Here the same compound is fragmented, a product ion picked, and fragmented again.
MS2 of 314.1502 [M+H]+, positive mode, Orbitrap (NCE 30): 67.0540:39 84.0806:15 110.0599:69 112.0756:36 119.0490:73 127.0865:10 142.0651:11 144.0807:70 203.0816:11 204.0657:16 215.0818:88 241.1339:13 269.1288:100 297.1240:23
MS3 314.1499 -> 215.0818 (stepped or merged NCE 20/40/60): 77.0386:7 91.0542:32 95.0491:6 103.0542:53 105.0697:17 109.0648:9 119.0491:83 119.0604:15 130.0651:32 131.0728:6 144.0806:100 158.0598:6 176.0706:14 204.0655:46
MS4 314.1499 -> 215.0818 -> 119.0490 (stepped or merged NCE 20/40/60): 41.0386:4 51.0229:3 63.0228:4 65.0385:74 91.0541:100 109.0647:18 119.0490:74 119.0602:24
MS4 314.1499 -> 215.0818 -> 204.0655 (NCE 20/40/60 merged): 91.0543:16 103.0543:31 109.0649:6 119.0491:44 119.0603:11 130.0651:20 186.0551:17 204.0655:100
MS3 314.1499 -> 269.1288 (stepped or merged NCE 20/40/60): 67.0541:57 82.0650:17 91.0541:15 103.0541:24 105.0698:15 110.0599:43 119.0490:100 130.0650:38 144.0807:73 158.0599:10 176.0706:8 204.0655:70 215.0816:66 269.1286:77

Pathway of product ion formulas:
C17H20N3O3+ -(C5H9NO)-> C12H11N2O2+
C17H20N3O3+ -(CH3NO)-> C16H17N2O2+
{"formula": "C17H19N3O3", "smiles": "Cc1ccc(-c2cc(C(=O)N3CCC(C(N)=O)CC3)no2)cc1"}
